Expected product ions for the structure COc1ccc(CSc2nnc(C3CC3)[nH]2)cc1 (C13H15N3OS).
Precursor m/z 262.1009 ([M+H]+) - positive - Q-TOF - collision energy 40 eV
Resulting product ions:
strong (>30%): 121.0652 [C8H9O+]
medium (5-30%): 77.0386 [C6H5+] 91.0542 [C7H7+]
weak (<5%): 78.0462 [C6H6+]
CCS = 155.2
